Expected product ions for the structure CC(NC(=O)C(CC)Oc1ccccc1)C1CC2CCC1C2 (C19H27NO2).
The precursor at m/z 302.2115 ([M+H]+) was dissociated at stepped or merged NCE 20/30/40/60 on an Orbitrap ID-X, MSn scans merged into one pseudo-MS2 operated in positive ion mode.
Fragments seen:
51.0229;56
77.0385;73
81.0697;90
95.0490;40
107.0490;84
123.1166;41
135.0803;100
302.2116;40
